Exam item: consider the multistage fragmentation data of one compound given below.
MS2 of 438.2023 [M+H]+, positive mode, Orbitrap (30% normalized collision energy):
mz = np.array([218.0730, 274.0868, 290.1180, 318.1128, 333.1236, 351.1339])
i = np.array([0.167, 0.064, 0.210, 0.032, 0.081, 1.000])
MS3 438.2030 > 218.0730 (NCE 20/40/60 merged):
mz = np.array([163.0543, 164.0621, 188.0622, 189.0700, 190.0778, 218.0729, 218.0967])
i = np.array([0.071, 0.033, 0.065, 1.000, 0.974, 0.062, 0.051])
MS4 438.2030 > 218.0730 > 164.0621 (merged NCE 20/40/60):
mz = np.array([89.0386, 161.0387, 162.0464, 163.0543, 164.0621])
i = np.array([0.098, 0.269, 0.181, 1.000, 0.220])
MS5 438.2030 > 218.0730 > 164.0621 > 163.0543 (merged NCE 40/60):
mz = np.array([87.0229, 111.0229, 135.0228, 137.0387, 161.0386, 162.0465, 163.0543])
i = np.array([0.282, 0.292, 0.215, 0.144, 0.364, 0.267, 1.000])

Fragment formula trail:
C24H28N3O5+ -(C8H18N3O4)-> C16H10O+ -(C3H2O)-> C13H8+ -(H)-> C13H7+
1. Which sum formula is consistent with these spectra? C24H27N3O5
2. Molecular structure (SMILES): CC(O)C(NC(=O)c1ccc(C#Cc2ccc(CN3CCOCC3)cc2)cc1)C(=O)NO
